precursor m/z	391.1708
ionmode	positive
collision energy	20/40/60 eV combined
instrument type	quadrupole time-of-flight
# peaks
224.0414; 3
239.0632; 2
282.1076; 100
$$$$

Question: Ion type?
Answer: [M+H]+
Question: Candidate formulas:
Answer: C22H28Cl2N2 (+1.5 ppm), C21H22N6S (+2.2 ppm), C20H23F5O2 (+4.4 ppm), C19H25F3O5 (-4.8 ppm), C22H27ClO4 (+9.6 ppm); 115 CHNOPSFCl formulas within 10 ppm
Question: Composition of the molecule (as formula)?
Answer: C21H22N6S
Question: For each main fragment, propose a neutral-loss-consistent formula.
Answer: 282.1076 C16H16N3S+
Question: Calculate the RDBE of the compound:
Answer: 14
Question: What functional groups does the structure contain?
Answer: benzene ring, thiophene, pyrimidine
Question: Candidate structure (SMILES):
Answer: Cc1ccc(-c2csc3ncnc(NCCn4cnnc4C4CC4)c23)cc1C
